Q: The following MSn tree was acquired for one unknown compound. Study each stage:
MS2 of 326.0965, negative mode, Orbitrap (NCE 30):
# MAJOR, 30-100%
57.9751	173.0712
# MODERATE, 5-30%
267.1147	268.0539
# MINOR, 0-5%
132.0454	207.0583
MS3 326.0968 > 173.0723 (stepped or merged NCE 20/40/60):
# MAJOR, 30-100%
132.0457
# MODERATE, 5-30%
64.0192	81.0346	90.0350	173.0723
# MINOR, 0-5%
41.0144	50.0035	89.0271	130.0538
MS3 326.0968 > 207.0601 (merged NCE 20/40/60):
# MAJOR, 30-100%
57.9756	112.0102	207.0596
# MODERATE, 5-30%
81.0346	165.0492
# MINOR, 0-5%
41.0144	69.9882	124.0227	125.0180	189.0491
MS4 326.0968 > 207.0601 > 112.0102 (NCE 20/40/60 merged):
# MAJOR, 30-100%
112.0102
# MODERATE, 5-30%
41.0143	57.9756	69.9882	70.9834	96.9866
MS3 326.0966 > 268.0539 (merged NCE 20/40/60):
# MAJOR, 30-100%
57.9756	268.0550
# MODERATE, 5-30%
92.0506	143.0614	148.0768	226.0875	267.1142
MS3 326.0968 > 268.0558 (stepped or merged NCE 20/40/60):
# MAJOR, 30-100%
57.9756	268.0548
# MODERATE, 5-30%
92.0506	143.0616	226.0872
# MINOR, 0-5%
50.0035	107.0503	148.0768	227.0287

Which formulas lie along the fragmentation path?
C17H16N3O2S- -(C7H7NOS)-> C10H9N2O-
C17H16N3O2S- -(C7H5NO)-> C10H11N2OS- -(C6H7O)-> C4H4N2S-
C17H16N3O2S- -(C3H6O)-> C14H10N3OS-
C17H16N3O2S- -(C3H6O)-> C14H10N3OS-
- Ionization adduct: [M-H]-
- Chemical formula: C17H17N3O2S
- Proposed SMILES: CC1=C(C(=O)Nc2ccccc2)C(c2ccc(C)o2)NC(=S)N1
